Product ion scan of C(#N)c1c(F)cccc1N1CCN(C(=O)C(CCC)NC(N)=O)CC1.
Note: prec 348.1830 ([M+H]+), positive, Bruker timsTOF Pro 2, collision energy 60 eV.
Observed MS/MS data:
{"peakList": [[163.0669,1.00,"C9H8FN2+"],[72.0814,0.41,"C4H10N+"],[189.0827,0.33,"C11H10FN2+"],[162.0701,0.22,"C10H9FN+"],[149.0519,0.20,"C8H6FN2+"],[136.0562,0.19,"C8H7FN+"],[150.0716,0.14,"C9H9FN+"],[146.0404,0.13,"C9H5FN+"],[177.0828,0.13,"C10H10FN2+"],[151.0668,0.12,"C8H8FN2+"],[150.0591,0.11,"C8H7FN2+"],[122.0404,0.09,"C7H5FN+"],[109.0454,0.09,"C7H6F+"],[135.0484,0.09,"C8H6FN+"],[161.0573,0.09],[116.0497,0.08,"C8H6N+"],[124.0561,0.07,"C7H7FN+"],[148.0561,0.07,"C9H7FN+"],[206.1093,0.07,"C11H13FN3+"]]}
Ion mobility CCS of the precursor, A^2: 261.2
